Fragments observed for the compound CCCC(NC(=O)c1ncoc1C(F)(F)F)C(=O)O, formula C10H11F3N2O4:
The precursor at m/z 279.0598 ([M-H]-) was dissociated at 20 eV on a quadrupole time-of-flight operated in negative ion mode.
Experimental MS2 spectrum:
Strong [30-100%]: 167.063, 279.060
Medium [5-30%]: 88.001, 118.011, 119.062, 136.002, 142.051, 147.058, 175.051, 187.069, 195.058, 215.064
Weak [0-5%]: 108.008, 140.052, 141.010, 151.067, 166.019, 166.055, 207.075
Collision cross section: 160.1
